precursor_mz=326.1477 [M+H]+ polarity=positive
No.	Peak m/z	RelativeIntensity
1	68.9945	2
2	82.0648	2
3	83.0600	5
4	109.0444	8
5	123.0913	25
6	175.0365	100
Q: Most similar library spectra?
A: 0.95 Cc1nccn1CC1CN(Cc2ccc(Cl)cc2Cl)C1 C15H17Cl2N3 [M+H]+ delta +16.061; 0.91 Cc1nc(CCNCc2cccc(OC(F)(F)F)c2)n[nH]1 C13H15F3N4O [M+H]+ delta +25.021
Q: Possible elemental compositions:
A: C16H18F3N3O (+0.7 ppm), C15H29Cl2NS (+2.0 ppm), C13H20ClN7O (-4.2 ppm), C10H23N5O5S (-4.8 ppm); 21 CHNOPSFCl formulas within 5 ppm
Q: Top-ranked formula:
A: C16H18F3N3O
Q: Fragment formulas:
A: 175.0365 C8H6F3O+; 123.0913 C7H11N2+; 83.0600 C4H7N2+
Q: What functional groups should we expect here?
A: tertiary amine; benzene ring; imidazole; trifluoromethyl
Q: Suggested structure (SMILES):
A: Cc1nccn1CC1CN(Cc2ccc(OC(F)(F)F)cc2)C1
Q: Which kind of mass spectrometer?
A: Orbitrap ID-X
Q: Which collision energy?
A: NCE 60
